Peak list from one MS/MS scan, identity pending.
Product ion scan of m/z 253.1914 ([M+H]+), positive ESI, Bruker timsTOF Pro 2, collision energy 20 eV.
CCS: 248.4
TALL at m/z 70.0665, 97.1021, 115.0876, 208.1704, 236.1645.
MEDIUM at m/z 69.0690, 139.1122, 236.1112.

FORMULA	C14H24N2O2
SMILES	CC1(CC(=O)N2CCCC2C(N)=O)CCCCC1
